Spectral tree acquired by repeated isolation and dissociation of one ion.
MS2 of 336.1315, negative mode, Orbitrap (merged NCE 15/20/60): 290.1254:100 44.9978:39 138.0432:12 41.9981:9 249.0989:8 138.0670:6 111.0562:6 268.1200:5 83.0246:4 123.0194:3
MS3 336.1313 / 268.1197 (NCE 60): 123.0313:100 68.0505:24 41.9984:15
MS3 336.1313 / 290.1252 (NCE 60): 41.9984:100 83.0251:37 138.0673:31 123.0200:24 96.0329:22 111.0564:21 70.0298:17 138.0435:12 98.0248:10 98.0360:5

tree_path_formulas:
C14H18N5O5-, minus CH2O2 gives C13H16N5O3-
How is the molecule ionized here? [M+HCOO]-
Elemental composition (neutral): C13H17N5O3
What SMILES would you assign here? Cc1noc(C)c1NC(=O)Cn1nc2n(c1=O)CCCC2
